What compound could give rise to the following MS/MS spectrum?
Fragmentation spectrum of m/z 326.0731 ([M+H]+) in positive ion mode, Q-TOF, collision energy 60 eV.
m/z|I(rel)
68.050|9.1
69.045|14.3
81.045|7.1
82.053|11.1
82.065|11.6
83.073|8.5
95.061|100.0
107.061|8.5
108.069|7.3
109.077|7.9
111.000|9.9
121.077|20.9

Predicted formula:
C14H16ClN3O2S
2D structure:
O=S(=O)(c1ccccc1Cl)N1CCCC(c2ncc[nH]2)C1
